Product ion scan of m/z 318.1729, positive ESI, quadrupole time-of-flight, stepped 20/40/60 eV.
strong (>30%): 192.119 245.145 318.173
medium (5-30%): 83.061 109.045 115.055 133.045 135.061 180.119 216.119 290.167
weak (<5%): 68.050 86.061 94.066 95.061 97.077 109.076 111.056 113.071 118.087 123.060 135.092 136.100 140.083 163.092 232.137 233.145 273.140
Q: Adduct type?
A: [M+H]+
Q: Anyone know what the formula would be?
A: C16H20FN5O
Q: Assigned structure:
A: NC(=O)Cn1cc(CN2CCCCC2c2ccc(F)cc2)nn1
